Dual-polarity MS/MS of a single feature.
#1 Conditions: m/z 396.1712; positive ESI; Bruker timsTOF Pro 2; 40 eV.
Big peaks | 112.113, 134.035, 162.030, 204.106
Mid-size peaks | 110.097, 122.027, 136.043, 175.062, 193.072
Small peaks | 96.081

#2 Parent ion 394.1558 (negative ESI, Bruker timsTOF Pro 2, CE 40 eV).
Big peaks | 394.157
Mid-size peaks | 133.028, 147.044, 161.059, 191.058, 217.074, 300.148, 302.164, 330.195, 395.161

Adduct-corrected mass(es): 395.1639 from 396.1712 as [M+H]+; 395.1631 from 394.1558 as [M-H]-.
1. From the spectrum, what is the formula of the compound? C17H25N5O4S
2. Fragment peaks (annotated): from the [M-H]- precursor, 302.164 C15H20N5O2-, 300.148 C15H18N5O2-, 217.074 C10H9N4O2-, 191.058 C8H7N4O2-
3. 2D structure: CCS(=O)(=O)N1CCC(C(C)N(C)C(=O)c2ccc3[nH]c(=O)[nH]c3n2)CC1
